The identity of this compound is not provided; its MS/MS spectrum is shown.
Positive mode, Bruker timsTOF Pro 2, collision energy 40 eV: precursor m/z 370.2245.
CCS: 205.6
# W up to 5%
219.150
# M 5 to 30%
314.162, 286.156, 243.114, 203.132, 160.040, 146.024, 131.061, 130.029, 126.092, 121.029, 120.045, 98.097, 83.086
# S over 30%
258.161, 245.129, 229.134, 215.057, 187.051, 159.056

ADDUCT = [M+H]+
NEUTRAL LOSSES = C4H8 (butene) to 314.162
FORMULA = C20H27N5O2
SMILES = CC(C)(C)n1cc(C(=O)Nc2ccc(C(=O)N3CCCCCC3)cc2)nn1
NAME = N-[4-(azepane-1-carbonyl)phenyl]-1-tert-butyl-1H-1,2,3-triazole-4-carboxamide
